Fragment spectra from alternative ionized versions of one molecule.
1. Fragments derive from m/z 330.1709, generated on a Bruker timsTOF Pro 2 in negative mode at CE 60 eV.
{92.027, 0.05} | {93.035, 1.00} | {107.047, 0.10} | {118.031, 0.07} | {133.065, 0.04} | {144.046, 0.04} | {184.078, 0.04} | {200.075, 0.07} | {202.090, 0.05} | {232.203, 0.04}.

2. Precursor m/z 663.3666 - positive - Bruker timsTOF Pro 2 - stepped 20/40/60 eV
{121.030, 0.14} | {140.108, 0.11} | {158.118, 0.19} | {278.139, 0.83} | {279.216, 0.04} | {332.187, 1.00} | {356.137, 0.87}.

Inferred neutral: 331.1782 from 330.1709 as [M-H]-, 331.1797 from 663.3666 as [2M+H]+
{"formula": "C19H25NO4", "fragments": "from the [M-H]- precursor, 202.090 C12H12NO2-, 200.075 C12H10NO2-, 118.031 C7H4NO-, 93.035 C6H5O-, 92.027 C6H4O-", "smiles": "O=C(O)CCC1CCCN(C(=O)c2ccccc2OCC2CC2)C1"}
